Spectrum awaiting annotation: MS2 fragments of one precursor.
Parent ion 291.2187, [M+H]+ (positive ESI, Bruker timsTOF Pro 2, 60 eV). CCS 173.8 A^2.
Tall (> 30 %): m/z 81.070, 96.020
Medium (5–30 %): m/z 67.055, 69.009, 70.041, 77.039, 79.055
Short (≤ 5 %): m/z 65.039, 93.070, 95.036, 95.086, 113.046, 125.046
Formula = C16H26N4O
Smiles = CC(C)(C)n1cnc(C(=O)N2CCCC23CCCCC3)n1
Name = 1-(1-tert-butyl-1H-1,2,4-triazole-3-carbonyl)-1-azaspiro[4.5]decane
